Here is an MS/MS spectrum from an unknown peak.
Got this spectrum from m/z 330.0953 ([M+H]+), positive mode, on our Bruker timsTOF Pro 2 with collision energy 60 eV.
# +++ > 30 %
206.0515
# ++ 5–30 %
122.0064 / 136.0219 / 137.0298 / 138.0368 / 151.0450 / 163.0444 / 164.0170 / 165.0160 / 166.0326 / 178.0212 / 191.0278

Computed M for [M+H]+: 330.0953 - 1.0073 = 329.0880
formula_candidates=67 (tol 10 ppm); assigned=C13H19N3O3S2; error=+3.8 ppm; rdbe=6
Here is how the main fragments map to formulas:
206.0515 C10H10N2OS+, loss of C3H10NO2S
191.0278 C9H7N2OS+, loss of C4H13NO2S
Fragments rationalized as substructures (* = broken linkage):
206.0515 *c1nc2sc(C(C)(C)C)cc2c(=O)[nH]1
Verdict: CN(C)S(=O)(=O)Cc1nc2sc(C(C)(C)C)cc2c(=O)[nH]1 (formula C13H19N3O3S2).
